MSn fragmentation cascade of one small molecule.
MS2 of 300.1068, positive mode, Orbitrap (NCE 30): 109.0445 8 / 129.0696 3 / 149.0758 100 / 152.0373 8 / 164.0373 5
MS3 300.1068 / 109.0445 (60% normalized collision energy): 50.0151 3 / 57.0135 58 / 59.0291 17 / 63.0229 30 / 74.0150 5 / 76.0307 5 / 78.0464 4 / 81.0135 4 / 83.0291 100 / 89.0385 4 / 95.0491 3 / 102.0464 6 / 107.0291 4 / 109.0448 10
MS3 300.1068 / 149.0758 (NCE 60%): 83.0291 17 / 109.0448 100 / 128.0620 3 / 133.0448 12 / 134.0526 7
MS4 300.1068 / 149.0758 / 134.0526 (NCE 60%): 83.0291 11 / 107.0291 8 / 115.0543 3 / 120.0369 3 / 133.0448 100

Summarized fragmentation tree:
C14H19FNO3S+, minus C7H13NO3S gives C7H6F+
C14H19FNO3S+, minus C4H9NO3S gives C10H10F+, minus CH3 gives C9H7F+
- PRECURSOR_TYPE: [M+H]+
- What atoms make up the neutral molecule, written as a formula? C14H18FNO3S
- Resolved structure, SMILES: C(C)S(=O)(=O)CC(=O)N1CCCC1c1cccc(F)c1
